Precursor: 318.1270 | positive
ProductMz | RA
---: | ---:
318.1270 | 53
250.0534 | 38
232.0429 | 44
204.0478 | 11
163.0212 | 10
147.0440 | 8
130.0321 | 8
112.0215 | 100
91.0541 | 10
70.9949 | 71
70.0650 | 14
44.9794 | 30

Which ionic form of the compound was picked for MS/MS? [M+H]+. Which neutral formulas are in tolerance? C16H19N3O2S (-0.2 ppm), C11H19F4N3OS (+3.9 ppm), C11H14F3N7O (-4.6 ppm); 24 CHNOPSFCl formulas within 5 ppm. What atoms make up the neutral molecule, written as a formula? C16H19N3O2S. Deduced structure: Cc1nc(COc2cccc(C(=O)NC3CCNC3)c2)cs1. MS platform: Orbitrap ID-X, MSn scans merged into one pseudo-MS2. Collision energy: merged NCE 20/30/40/60.
